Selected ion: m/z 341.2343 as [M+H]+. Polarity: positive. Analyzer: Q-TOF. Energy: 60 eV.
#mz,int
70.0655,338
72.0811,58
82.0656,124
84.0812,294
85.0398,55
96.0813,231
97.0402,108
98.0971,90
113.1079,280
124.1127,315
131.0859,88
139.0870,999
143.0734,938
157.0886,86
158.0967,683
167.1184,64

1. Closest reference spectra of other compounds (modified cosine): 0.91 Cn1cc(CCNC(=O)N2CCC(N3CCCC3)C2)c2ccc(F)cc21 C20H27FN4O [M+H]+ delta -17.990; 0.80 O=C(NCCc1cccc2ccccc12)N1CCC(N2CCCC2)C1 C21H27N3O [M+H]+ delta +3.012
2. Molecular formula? C20H28N4O
3. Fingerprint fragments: 70.0655 = pyrrolinium (proline/pyrrolidine immonium)
4. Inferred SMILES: Cc1ccc2c(CCNC(=O)N3CCC(N4CCCC4)C3)c[nH]c2c1
